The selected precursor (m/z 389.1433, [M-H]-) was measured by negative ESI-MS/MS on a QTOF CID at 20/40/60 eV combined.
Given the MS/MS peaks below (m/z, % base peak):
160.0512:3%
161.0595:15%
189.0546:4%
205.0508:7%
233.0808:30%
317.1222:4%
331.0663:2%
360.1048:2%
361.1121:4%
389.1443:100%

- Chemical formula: C19H20F2N4O3
- Formula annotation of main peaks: 361.1121 C17H15F2N4O3-, 317.1222 C16H15F2N4O-, 160.0512 C8H6N3O-
- What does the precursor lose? C2H4 (ethylene) to 361.1121
- Give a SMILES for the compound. c1c(CN(CC)c2ccc(F)c(F)c2)[nH]c2c(C(=O)OCC)c(C)nn2c1=O
